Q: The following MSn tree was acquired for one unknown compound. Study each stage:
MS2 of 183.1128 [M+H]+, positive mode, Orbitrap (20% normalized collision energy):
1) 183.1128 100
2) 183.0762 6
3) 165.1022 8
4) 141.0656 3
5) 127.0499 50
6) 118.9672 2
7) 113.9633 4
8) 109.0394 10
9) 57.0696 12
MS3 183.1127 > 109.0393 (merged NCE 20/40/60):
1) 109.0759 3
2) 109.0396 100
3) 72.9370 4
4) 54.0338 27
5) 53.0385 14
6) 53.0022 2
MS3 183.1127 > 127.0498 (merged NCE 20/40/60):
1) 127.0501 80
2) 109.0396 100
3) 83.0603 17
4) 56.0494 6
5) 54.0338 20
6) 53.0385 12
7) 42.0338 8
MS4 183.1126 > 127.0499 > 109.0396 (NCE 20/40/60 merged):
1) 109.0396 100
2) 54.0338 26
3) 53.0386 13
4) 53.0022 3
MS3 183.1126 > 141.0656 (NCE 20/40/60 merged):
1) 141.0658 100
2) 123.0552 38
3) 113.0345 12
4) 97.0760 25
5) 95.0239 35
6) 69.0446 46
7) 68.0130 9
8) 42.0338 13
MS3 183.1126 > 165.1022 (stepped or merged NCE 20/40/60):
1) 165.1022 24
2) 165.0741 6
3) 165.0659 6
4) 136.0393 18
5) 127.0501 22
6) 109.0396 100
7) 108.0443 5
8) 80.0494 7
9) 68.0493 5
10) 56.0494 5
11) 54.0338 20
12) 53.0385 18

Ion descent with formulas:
C9H15N2O2+ -(C4H10O)-> C5H5N2O+
C9H15N2O2+ -(C4H8)-> C5H7N2O2+ -(H2O)-> C5H5N2O+
C9H15N2O2+ -(C3H6)-> C6H9N2O2+
C9H15N2O2+ -(H2O)-> C9H13N2O+
Formula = C9H14N2O2
Smiles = n1c(C(=O)O)cc(C)n1C(C)CC
Name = 1-(butan-2-yl)-5-methyl-1H-pyrazole-3-carboxylic acid
